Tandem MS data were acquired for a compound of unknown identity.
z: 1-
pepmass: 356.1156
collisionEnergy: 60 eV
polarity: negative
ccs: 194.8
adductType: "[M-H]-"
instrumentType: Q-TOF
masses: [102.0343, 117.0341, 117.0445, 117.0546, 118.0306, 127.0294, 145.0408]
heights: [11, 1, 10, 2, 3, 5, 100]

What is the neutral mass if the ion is [M-H]-? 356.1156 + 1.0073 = 357.1229 Da.
formula_candidates=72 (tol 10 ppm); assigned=C20H15N5O2; error=+0.8 ppm; rdbe=16
Interpretation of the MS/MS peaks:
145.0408 C8H5N2O-, loss of C12H9N3O
127.0294 C8H3N2-, loss of C12H11N3O2
117.0445 C7H5N2-, loss of C13H9N3O2
102.0343 C7H4N-, loss of C13H10N4O2
Substructure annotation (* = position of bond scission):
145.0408 *c1n[nH]c(=O)c2ccccc12
Match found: C20H15N5O2 / Cc1nccc(-c2cccc(NC(=O)c3n[nH]c(=O)c4ccccc34)c2)n1
